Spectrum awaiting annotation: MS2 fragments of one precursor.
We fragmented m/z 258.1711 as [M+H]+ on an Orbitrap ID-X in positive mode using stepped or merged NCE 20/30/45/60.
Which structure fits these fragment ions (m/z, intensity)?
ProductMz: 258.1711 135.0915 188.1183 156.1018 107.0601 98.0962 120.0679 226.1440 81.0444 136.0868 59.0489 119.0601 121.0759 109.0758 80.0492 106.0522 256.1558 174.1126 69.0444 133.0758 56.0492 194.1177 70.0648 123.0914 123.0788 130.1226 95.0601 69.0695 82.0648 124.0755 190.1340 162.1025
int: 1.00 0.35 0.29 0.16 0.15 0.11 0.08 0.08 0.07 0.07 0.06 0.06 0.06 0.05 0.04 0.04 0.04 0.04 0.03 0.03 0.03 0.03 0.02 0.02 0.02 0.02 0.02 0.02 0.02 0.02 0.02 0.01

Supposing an [M+H]+ ion, M works out to 258.1711 - 1.0073 = 257.1638 Da.
My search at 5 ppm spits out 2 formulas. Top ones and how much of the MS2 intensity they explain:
C14H19N5 -0.9 ppm, 81%
C13H23NO4 +4.3 ppm, 30%
m/z 135.0915 cannot arise from C13H23NO4, but from C14H19N5 it is readily C8H11N2+.
Chosen: C14H19N5. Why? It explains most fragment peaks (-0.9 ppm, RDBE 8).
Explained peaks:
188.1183 C11H14N3+, loss of C3H6N2
136.0868 C7H10N3+, loss of C7H10N2
135.0915 C8H11N2+, loss of C6H9N3
120.0679 C7H8N2+, loss of C7H12N3
119.0601 C7H7N2+, loss of C7H13N3
107.0601 C6H7N2+, loss of C8H13N3
81.0444 C4H5N2+, loss of C10H15N3
Observed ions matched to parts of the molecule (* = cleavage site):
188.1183 *C1CCN(c2nc(C)cnc2C)CC1
135.0915 *CCC(CC*)c1ncc[nH]1
107.0601 *c1nc(C)cnc1C
81.0444 *C(*)c1ncc[nH]1
The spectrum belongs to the C14H19N5 compound Cc1cnc(C)c(N2CCC(c3ncc[nH]3)CC2)n1.
